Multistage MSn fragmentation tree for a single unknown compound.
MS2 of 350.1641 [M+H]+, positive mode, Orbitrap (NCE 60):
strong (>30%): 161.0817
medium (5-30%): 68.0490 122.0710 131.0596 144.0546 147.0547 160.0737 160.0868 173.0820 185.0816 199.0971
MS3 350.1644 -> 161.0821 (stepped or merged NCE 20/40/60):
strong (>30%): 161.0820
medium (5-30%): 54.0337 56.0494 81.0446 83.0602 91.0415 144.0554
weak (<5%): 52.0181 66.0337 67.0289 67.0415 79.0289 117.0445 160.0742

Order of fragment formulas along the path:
C16H24N5O2S+ -(C8H15NO2S)-> C8H9N4+
- Write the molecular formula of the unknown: C16H23N5O2S
- Deduced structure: CCCCS(=O)(=O)N1CCN(c2ccc(-n3cccc3)nn2)CC1
